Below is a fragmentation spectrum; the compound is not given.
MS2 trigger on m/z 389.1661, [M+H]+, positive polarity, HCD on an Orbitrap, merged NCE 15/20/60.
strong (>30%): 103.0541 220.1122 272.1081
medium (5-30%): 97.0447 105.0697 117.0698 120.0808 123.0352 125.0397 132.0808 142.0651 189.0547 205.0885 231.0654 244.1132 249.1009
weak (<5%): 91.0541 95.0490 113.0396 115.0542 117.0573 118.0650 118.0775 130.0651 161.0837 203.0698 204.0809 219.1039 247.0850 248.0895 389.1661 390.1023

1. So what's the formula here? C24H21FN2O2
2. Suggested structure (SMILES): O=C(COc1ccc(F)cc1)NCC(c1ccccc1)c1c[nH]c2ccccc12
